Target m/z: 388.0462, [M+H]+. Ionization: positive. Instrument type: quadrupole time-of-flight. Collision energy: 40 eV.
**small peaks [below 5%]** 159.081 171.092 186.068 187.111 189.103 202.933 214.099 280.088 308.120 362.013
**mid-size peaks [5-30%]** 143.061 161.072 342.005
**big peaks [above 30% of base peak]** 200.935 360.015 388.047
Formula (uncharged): C18H15BrFN3O. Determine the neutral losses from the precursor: C2H4 (ethylene) to 360.015. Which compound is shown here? 2-bromo-N-[3-(1-ethyl-1H-imidazol-2-yl)phenyl]-6-fluorobenzamide. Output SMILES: CCn1ccnc1-c1cccc(NC(=O)c2c(F)cccc2Br)c1.
